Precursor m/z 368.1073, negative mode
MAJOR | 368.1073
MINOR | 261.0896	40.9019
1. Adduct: [M-H]-
2. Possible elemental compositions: C19H19N3O3S (-0.4 ppm), C13H24ClF4NO2S (-1.8 ppm), C13H21ClF5NO3 (+4.2 ppm), C16H17F6NO2 (-4.8 ppm); 53 CHNOPSFCl formulas within 5 ppm
3. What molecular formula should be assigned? C19H19N3O3S
4. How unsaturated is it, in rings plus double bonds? 12
5. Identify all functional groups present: sulfonamide, benzene ring, pyridine
6. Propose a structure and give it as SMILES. CCCOc1ccc(S(=O)(=O)Nc2cccc(-c3cccnc3)n2)cc1
7. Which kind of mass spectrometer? Orbitrap ID-X
8. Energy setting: NCE 20%
